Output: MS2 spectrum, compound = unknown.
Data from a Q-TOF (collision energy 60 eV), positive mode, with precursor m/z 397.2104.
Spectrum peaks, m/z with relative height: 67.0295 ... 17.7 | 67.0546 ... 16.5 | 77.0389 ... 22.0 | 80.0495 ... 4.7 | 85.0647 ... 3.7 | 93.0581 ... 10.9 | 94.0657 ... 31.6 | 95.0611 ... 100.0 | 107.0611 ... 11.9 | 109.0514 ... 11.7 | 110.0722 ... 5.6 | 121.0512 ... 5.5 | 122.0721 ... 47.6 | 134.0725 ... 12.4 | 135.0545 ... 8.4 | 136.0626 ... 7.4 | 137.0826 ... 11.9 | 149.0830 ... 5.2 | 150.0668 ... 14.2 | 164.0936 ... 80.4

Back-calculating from [M+H]+, 397.2104 - 1.0073 yields a neutral mass of 396.2031 Da.
Taking C19H24N8O2 from the 75 candidates at 10 ppm (+2.3 ppm error, RDBE 12).
Candidate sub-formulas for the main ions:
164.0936 C7H10N5+, loss of C12H15N3O2
150.0668 C7H8N3O+, loss of C12H17N5O
135.0545 C7H7N2O+, loss of C12H18N6O
134.0725 C7H8N3+, loss of C12H17N5O2
122.0721 C6H8N3+, loss of C13H17N5O2
107.0611 C6H7N2+, loss of C13H18N6O2
95.0611 C5H7N2+, loss of C14H18N6O2
67.0546 C5H7+, loss of C14H18N8O2
67.0295 C3H3N2+, loss of C16H22N6O2
Here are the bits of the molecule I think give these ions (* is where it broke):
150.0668 *c1nnn(C2CCOCC2)c1*
122.0721 *c1cnc(NCC)cn1
In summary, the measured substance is CCNc1cnc(-c2noc(C3CCc4nnn(C5CCOCC5)c4C3)n2)cn1, of composition C19H24N8O2.
